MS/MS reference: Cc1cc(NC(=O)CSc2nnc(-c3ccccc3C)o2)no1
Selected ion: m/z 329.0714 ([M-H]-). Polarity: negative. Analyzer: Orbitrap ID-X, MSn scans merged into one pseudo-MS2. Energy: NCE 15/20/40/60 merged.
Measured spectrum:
41.9980:5.8 CNO-
57.9754:33.8 CNS-
66.0096:6.2
82.0297:43.8 C4H4NO-
95.0251:5.5 C4H3N2O-
97.0400:5.6
122.0359:100.0
131.0615:16.5 C8H7N2-
173.0594:7.3
191.0278:17.4 C9H7N2OS-
255.0884:54.8
329.0713:5.1 C15H13N4O3S-
